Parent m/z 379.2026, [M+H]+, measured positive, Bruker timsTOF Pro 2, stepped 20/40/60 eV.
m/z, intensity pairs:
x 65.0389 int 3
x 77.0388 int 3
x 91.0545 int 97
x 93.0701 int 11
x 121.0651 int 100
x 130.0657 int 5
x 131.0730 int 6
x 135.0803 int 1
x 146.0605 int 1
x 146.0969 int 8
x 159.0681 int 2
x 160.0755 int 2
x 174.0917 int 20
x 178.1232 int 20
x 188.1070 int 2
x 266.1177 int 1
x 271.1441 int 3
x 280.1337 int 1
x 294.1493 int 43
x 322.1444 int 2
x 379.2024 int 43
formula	C23H26N2O3
smiles	CCOc1cccc2[nH]cc(CC(=O)N(Cc3ccccc3OC)C3CC3)c12
name	N-cyclopropyl-2-(4-ethoxy-1H-indol-3-yl)-N-[(2-methoxyphenyl)methyl]acetamide
